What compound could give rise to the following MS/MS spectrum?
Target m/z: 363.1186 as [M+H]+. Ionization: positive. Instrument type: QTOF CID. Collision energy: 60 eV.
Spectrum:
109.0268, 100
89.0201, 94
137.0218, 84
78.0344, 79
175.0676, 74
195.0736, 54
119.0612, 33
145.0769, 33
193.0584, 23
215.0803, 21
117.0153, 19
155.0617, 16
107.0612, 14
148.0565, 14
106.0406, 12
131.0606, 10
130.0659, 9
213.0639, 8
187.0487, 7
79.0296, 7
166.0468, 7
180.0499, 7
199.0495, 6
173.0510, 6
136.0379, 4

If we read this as [M+H]+, the neutral should be 363.1186 - 1.0073 = 362.1113 Da.
Taking C16H13F3N6O from the 115 candidates at 10 ppm (+2.8 ppm error, RDBE 12).
Which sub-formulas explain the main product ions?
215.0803 C10H10F3N2+, loss of C6H4N4O
213.0639 C10H8F3N2+, loss of C6H6N4O
193.0584 C7H8F3N2O+, loss of C9H6N4
187.0487 C8H6F3N2+, loss of C8H8N4O
131.0606 C8H7N2+, loss of C8H7F3N4O
109.0268 C4H4F3+, loss of C12H10N6O
89.0201 C4H3F2+, loss of C12H11FN6O
79.0296 C4H3N2+, loss of C12H11F3N4O
78.0344 C5H4N+, loss of C11H10F3N5O
Q: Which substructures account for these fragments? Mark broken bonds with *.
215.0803 *C1(C(F)(F)F)CCN(c2ccccn2)C1
213.0639 *C1(C(F)(F)F)CCN(c2ccccn2)C1
131.0606 *CCN(C*)c1ccccn1
79.0296 *c1cnccn1
These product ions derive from FC(F)(F)C1(c2nc(-c3cnccn3)no2)CCN(c2ccccn2)C1, molecular formula C16H13F3N6O.
